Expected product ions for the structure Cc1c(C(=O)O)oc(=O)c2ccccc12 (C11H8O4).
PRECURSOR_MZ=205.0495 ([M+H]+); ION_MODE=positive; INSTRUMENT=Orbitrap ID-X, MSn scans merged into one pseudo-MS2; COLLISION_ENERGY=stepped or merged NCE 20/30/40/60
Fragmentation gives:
strong (>30%): 103.054 [C8H7+] 131.049 [C9H7O+] 77.038 [C6H5+] 159.044 [C10H7O2+] 95.049
medium (5-30%): 205.049 [C11H9O4+] 51.023 115.055 [C9H7+]
weak (<5%): 187.039 [C11H7O3+] 102.046 [C8H6+] 53.039
